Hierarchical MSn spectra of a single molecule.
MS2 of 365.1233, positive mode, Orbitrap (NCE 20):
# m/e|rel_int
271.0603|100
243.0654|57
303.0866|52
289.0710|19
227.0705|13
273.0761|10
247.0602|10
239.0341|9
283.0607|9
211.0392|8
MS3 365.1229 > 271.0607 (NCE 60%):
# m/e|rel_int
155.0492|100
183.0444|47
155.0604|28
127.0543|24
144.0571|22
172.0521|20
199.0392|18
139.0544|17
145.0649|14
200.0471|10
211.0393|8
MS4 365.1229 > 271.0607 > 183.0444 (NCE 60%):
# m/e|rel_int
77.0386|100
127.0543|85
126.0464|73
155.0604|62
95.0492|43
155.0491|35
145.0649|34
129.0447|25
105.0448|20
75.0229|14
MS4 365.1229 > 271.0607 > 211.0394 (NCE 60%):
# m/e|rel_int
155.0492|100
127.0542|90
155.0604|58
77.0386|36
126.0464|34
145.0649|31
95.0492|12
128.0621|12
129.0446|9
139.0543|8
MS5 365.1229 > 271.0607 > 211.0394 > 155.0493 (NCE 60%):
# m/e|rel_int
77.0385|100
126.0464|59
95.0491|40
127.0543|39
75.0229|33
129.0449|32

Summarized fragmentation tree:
C18H21O8+ -(C3H10O3)-> C15H11O5+ -(C3H4O3)-> C12H7O2+
C18H21O8+ -(C3H10O3)-> C15H11O5+ -(C2H4O2)-> C13H7O3+ -(C2O2)-> C11H7O+
1. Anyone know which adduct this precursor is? [M+H]+
2. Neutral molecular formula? C18H20O8
3. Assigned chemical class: Indanones
4. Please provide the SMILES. OC1(C(=O)OC)c2cccc(O)c2C(=O)C12CC(CC(=O)OC)OC2C
